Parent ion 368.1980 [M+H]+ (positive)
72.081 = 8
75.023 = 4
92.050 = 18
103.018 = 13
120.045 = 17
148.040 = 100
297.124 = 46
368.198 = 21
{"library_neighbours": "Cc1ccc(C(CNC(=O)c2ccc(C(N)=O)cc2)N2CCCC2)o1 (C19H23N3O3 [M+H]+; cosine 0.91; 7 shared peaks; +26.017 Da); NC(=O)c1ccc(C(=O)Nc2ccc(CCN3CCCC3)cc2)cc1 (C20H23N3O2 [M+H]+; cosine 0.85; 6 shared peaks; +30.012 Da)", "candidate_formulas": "C14H25N9OS (+1.2 ppm), C21H25N3O3 (+3.1 ppm), C15H27F2N3O5 (-3.1 ppm), C16H31F2N3S2 (-5.5 ppm); 47 CHNOPSFCl formulas within 10 ppm", "formula": "C21H25N3O3", "precursor_ion": "C21H26N3O3+", "fragments": "297.124 C17H17N2O3+; 148.040 C8H6NO2+; 120.045 C7H6NO+; 103.018 C7H3O+; 92.050 C6H6N+; 75.023 C6H3+; 72.081 C4H10N+", "name": "N1-[2-(3-methoxyphenyl)-2-(pyrrolidin-1-yl)ethyl]benzene-1,3-dicarboxamide", "smiles": "c1(C(CNC(=O)c2cccc(C(N)=O)c2)N2CCCC2)cccc(OC)c1", "instrument": "Bruker timsTOF Pro 2", "collision_energy": "20/40/60 eV combined", "ccs": "193.4"}
